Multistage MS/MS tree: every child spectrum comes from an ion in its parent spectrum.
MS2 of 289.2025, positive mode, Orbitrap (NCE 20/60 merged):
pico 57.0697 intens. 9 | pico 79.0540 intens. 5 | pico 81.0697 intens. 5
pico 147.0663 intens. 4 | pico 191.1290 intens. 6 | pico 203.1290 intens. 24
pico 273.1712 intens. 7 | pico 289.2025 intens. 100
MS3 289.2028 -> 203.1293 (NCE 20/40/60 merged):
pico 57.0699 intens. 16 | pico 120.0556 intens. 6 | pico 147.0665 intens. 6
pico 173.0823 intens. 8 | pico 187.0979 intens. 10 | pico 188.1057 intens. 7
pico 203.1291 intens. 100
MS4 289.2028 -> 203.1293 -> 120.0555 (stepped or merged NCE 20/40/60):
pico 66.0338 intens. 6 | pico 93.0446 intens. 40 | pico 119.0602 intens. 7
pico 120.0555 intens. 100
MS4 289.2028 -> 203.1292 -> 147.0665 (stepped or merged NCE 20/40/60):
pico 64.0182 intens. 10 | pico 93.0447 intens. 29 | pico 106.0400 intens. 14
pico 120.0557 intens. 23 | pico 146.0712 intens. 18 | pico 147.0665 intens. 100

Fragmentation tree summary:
C16H25N4O+ -(C5H10O)-> C11H15N4+ -(C5H9N)-> C6H6N3+
C16H25N4O+ -(C5H10O)-> C11H15N4+ -(C4H8)-> C7H7N4+
Question: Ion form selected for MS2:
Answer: [M+H]+
Question: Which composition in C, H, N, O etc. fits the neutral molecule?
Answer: C16H24N4O
Question: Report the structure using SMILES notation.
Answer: CC(C)(C)c1cc2c(N3CCC(CO)CC3)nccn2n1
